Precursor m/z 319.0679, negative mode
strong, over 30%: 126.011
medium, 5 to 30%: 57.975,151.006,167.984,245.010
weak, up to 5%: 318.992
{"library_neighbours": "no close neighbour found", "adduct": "[M-H]-", "formula": "C16H17ClN2OS", "smiles": "COc1ccc(CCNC(=S)Nc2cccc(Cl)c2)cc1", "name": "1-(3-chlorophenyl)-3-[2-(4-methoxyphenyl)ethyl]thiourea", "instrument": "Orbitrap ID-X", "collision_energy": "30% (normalized)"}
